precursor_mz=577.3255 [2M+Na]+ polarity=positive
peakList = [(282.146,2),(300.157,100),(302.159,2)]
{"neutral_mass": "277.1678", "formula": "C16H23NO3", "precursor_ion": "C32H46N2NaO6+", "instrument": "Bruker timsTOF Pro 2", "collision_energy": "60 eV", "ccs": "242.4"}
